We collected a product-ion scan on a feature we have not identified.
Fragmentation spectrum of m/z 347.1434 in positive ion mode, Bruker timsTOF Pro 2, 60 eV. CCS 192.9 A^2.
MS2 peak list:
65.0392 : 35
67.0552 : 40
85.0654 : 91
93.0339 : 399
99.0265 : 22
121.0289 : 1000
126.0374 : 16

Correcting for [M+H]+, the parent compound comes out at 347.1434 - 1.0073 = 346.1361 Da.
Accurate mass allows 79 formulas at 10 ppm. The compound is C18H22N2O3S (+2.9 ppm, 9 rings plus double bonds).
Reading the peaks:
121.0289 C7H5O2+, loss of C11H18N2OS
93.0339 C6H5O+, loss of C12H18N2O2S
85.0654 C5H9O+, loss of C13H14N2O2S
67.0552 C5H7+, loss of C13H16N2O3S
65.0392 C5H5+, loss of C13H18N2O3S
Interpreted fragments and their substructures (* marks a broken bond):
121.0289 *Oc1ccc(C(*)=O)cc1
93.0339 *Oc1ccc(*)cc1
85.0654 *CC1CCCO1
Our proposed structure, CCc1cnc(CNC(=O)c2ccc(OCC3CCCO3)cc2)s1, matches the formula C18H22N2O3S.
Note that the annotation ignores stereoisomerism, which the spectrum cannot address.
